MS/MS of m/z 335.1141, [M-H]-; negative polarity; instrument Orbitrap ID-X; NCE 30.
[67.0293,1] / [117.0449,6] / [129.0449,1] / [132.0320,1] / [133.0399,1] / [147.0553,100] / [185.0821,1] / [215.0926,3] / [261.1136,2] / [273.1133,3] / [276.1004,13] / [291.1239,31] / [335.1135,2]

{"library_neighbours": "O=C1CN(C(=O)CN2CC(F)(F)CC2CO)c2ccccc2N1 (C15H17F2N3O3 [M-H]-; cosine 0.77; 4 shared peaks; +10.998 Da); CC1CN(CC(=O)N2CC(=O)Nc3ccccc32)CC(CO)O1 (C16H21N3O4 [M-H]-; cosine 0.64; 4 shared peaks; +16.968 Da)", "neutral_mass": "336.1222", "candidate_formulas": "C14H20F3N2O2P (-0.2 ppm), C18H16N4O3 (-2.6 ppm), C16H15F3N4O (+4.7 ppm); 34 CHNOPSFCl formulas within 5 ppm", "formula": "C18H16N4O3", "neutral_losses": "CO2 (carbon dioxide) to 291.1239", "smiles": "COc1ccc(Nc2nccc(Nc3cccc(C(=O)O)c3)n2)cc1"}
